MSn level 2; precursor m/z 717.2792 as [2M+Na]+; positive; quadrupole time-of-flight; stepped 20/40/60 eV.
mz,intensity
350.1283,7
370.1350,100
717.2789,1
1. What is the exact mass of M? 347.1445
2. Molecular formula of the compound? C18H19F2N3O2
